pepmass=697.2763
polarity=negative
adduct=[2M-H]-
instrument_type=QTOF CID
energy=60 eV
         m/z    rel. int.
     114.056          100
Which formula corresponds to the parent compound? C20H19N3O3. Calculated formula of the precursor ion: C40H37N6O6-. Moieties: carboxylic acid, nitrile, urea, benzene ring, pyrrolidine. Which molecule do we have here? 1-[({2'-cyano-[1,1'-biphenyl]-4-yl}methyl)carbamoyl]pyrrolidine-3-carboxylic acid. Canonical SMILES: C1(C(=O)O)CCN(C(=O)NCc2ccc(-c3ccccc3C#N)cc2)C1.
